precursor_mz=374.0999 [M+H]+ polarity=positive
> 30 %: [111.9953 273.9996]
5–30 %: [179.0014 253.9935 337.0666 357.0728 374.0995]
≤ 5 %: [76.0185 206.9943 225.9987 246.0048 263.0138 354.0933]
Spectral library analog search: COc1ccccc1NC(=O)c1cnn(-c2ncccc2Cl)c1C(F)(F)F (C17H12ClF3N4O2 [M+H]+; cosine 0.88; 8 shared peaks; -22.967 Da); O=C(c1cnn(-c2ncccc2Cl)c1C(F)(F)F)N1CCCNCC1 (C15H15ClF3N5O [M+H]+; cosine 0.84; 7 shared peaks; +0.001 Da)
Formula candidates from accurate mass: C15H15ClF3N5O (+2.4 ppm), C11H20ClF4NO6 (+2.9 ppm), C16H21Cl2N3O3 (-9.0 ppm), C12H24NO8PS (-9.1 ppm); 126 CHNOPSFCl formulas within 10 ppm
What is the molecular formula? C15H15ClF3N5O
What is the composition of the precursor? C15H16ClF3N5O+
Identify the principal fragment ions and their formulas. 357.0728 C15H13ClF3N4O+, 337.0666 C15H12ClF2N4O+, 273.9996 C10H4ClF3N3O+, 253.9935 C10H3ClF2N3O+, 111.9953 C5H3ClN+
Precursor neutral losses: H3N (ammonia) to 357.0728
Output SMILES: NC1CCN(C(=O)c2cnn(-c3ncccc3Cl)c2C(F)(F)F)CC1
Which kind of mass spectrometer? Bruker timsTOF Pro 2
CE: 20/40/60 eV combined
CCS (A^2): 177.7
